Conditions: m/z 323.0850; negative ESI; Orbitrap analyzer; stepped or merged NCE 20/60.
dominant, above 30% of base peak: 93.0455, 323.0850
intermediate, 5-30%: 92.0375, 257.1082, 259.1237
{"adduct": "[M-H]-", "formula": "C18H16N2O2S", "fragments": "93.0455 C5H5N2-; 92.0375 C5H4N2-", "smiles": "Cc1ccc(-c2ccc(S(=O)(=O)Nc3cccnc3)cc2)cc1"}
